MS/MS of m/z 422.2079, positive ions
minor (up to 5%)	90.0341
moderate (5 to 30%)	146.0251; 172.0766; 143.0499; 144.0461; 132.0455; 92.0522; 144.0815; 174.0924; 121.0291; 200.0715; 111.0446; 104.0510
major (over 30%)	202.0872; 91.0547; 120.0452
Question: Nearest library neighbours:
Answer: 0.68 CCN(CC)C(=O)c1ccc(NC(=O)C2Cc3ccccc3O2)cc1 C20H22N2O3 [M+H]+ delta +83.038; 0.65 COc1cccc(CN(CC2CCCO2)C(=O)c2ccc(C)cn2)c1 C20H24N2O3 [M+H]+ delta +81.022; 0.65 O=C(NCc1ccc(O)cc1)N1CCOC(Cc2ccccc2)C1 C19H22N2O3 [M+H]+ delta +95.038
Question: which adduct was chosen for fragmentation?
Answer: [M+H]+
Question: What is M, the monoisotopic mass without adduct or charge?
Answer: 421.2002
Question: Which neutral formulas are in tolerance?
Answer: C24H27N3O4 (+1.1 ppm), C19H28ClN7O2 (+3.1 ppm), C15H26F3N9S (+5.3 ppm), C12H33FN7O4PS (-7.2 ppm), C12H24F5N9O2 (+7.9 ppm); 111 CHNOPSFCl formulas within 10 ppm
Question: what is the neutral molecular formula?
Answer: C24H27N3O4
Question: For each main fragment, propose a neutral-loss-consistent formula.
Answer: 202.0872 C12H12NO2+, 172.0766 C11H10NO+, 144.0815 C10H10N+, 144.0461 C9H6NO+, 143.0499 C10H7O+, 132.0455 C8H6NO+, 120.0452 C7H6NO+, 91.0547 C7H7+
Question: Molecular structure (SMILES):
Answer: CC(C)c1noc(-c2ccc(NC(=O)C3(OCc4ccccc4)CCOCC3)cc2)n1
Question: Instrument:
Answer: Bruker timsTOF Pro 2
Question: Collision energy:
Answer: 60 eV
Question: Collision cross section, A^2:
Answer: 213.4
